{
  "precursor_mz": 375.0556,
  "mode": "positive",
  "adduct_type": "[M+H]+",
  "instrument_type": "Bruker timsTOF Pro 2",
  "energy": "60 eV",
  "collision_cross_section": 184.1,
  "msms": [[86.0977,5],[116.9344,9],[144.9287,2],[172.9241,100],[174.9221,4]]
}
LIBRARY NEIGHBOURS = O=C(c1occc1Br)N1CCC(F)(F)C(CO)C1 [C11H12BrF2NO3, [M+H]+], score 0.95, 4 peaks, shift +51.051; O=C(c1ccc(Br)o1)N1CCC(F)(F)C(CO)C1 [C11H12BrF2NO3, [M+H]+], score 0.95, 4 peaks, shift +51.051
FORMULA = C14H19BrN2O5
FRAGMENTS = 172.9241 C5H2BrO2+; 116.9344 C3H2Br+; 86.0977 C5H12N+
DIAGNOSTIC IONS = 86.0977 = leucine/isoleucine immonium
NAME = methyl 2-{2-[(5-bromofuran-2-yl)formamido]acetamido}-4-methylpentanoate
SMILES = COC(=O)C(CC(C)C)NC(=O)CNC(=O)c1ccc(Br)o1
